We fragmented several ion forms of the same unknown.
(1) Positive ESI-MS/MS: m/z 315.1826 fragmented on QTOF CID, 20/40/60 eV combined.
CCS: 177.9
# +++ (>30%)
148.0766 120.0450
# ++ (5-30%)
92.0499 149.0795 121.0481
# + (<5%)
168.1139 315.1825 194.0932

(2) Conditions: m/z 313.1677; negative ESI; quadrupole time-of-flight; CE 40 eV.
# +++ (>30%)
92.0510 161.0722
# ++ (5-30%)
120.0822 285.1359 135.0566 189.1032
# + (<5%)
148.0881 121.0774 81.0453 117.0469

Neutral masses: 314.1753 from 315.1826 as [M+H]+; 314.1750 from 313.1677 as [M-H]-.
Molecular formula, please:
C17H22N4O2
Which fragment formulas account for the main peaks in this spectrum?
from the [M+H]+ precursor, 168.1139 C8H14N3O+; 148.0766 C9H10NO+; 120.0450 C7H6NO+; 92.0499 C6H6N+
Proper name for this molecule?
rac-2-cyclobutyl-N-[(1R,2S,3S)-3-hydroxy-2-(4-methyl-1H-pyrazol-1-yl)cyclobutyl]-1H-pyrrole-3-carboxamide
Enter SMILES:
Cc1cnn(C2C(O)CC2NC(=O)c2cc[nH]c2C2CCC2)c1
